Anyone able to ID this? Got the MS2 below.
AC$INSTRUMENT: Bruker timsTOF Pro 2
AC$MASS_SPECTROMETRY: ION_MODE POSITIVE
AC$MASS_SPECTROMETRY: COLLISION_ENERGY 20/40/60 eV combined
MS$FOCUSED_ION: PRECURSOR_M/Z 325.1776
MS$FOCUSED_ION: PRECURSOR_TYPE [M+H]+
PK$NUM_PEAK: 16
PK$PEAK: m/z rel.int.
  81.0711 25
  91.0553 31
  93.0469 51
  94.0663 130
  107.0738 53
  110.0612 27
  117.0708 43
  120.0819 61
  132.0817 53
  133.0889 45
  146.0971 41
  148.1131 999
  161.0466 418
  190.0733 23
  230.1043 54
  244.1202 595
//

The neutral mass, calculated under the [M+H]+ assumption, is 325.1776 - 1.0073 = 324.1703 Da.
Elemental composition C17H20N6O (+1.4 ppm, RDBE 11), picked from 35 formulas within 10 ppm.
Assigned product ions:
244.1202 C12H14N5O+, loss of C5H7N
230.1043 C11H12N5O+, loss of C6H9N
161.0466 C7H5N4O+, loss of C10H16N2
148.1131 C10H14N+, loss of C7H7N5O
133.0889 C9H11N+, loss of C8H10N5O
132.0817 C9H10N+, loss of C8H11N5O
120.0819 C8H10N+, loss of C9H11N5O
107.0738 C7H9N+, loss of C10H12N5O
94.0663 C6H8N+, loss of C11H13N5O
Name: 2-(1-methyl-1H-pyrrol-2-yl)-1-{7-methyl-[1,2,4]triazolo[1,5-a]pyrimidine-2-carbonyl}piperidine; Formula: C17H20N6O; SMILES: c1ccc(C2CCCCN2C(=O)c2nc3nccc(C)n3n2)n1C
